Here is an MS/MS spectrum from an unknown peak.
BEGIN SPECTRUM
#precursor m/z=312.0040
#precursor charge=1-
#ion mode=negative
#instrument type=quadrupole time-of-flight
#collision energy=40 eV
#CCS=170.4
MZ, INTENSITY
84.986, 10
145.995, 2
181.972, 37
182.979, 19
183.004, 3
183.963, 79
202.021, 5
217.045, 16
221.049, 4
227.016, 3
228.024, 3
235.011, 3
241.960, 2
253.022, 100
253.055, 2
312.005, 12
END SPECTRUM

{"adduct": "[M-H]-", "neutral_mass": "313.0110", "precursor_ion": "C12H11ClN3OS2-", "formula": "C12H12ClN3OS2", "rdbe": "8", "smiles": "CC(C)C(=O)Nc1ccc(Sc2nncs2)c(Cl)c1", "name": "N-[3-chloro-4-(1,3,4-thiadiazol-2-ylsulfanyl)phenyl]-2-methylpropanamide"}
